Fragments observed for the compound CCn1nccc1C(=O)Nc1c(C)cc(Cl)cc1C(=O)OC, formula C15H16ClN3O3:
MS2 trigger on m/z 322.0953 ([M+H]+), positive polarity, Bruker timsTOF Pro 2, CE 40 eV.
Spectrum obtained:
95.024[100]|123.056[12]|138.011[3]|168.021[4]|194.001[16]|216.032[3]|244.028[2]|262.038[18]
Collision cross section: 177.1
